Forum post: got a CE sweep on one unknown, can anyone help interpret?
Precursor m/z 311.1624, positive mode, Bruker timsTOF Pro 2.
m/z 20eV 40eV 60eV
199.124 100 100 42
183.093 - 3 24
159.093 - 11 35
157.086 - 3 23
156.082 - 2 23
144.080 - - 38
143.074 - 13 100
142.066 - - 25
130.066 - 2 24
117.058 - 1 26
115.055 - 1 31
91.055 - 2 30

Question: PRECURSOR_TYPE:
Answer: [M+H]+
Question: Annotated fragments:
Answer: 199.124 C13H15N2+, 183.093 C12H11N2+, 159.093 C10H11N2+, 156.082 C11H10N+, 142.066 C10H8N+, 130.066 C9H8N+, 117.058 C8H7N+, 91.055 C7H7+
Question: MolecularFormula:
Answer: C16H18N6O
Question: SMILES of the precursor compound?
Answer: Cc1cc(C)n(-c2ccc(C(C)NC(=O)c3c[nH]nn3)cc2)n1
